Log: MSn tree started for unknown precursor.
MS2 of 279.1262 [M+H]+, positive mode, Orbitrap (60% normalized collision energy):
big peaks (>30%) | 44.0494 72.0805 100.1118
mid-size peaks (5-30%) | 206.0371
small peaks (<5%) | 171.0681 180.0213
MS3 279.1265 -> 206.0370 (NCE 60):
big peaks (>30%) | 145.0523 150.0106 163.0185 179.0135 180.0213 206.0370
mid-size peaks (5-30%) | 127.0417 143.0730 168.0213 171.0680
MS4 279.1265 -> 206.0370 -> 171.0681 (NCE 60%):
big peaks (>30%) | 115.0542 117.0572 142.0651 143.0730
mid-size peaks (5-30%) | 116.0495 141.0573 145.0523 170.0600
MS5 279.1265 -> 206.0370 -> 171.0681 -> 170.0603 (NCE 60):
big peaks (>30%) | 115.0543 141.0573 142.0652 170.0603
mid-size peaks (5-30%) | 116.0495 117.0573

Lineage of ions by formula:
C15H20ClN2O+ -(C4H11N)-> C11H9ClNO+ -(Cl)-> C11H9NO+ -(H)-> C11H8NO+
{"formula": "C15H19ClN2O", "name": "2-((5-Chloroquinolin-8-yl)oxy)-N,N-diethylethan-1-amine", "smiles": "CCN(CC)CCOc1ccc(Cl)c2cccnc12"}
